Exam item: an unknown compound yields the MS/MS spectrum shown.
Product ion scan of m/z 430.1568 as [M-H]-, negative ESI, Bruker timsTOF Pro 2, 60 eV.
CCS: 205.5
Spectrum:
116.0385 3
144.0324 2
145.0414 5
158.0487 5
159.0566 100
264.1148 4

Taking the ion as [M-H]-, the neutral mass is 430.1568 + 1.0073 = 431.1641 Da.
Taking C25H22FN3O3 from the 165 candidates at 10 ppm (-1.0 ppm error, RDBE 16).
Main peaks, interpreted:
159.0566 C9H7N2O-, loss of C16H14FNO2
158.0487 C9H6N2O-, loss of C16H15FNO2
116.0385 C7H4N2-, loss of C18H17FNO3
Best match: COc1ccc(CC(=O)N(Cc2ccccc2)Cc2nc3ccccc3c(=O)[nH]2)cc1F [C25H22FN3O3]
